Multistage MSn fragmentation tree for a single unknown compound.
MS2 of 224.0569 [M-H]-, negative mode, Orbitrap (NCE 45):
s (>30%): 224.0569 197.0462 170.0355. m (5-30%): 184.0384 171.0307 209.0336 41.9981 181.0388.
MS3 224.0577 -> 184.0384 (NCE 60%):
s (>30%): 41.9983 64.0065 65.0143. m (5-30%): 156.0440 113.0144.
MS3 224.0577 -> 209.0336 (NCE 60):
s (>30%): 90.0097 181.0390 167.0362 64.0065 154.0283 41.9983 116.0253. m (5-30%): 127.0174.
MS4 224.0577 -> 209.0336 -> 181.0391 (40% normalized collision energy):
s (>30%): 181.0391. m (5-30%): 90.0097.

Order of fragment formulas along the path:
C11H6N5O- -(C2H2N)-> C9H4N4O-
C11H6N5O- -(CH3)-> C10H3N5O- -(CO)-> C9H3N5-
Q: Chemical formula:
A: C11H7N5O
Q: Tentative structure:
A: Cc1nn2c([nH]c(=O)c3cccnc32)c1C#N
Q: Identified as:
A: KDM4D-IN-1
